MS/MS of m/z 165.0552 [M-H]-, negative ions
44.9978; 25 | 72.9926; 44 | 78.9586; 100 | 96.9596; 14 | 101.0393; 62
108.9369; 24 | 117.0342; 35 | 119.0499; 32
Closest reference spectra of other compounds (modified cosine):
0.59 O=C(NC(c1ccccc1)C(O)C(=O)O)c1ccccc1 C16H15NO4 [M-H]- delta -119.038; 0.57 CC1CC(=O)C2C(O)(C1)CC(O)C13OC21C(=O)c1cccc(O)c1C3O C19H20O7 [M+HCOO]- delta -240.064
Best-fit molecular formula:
C9H10O3
What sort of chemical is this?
Phenylpropanoic acids
Which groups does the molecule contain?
carboxylic acid; alcohol; benzene ring
Deduced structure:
O=C(O)C(O)Cc1ccccc1
Which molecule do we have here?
DL-3-Phenyllactic acid
Where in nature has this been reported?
Grosmannia huntii, Grosmannia crassivaginata
MS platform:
Orbitrap ID-X
CE:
NCE 60
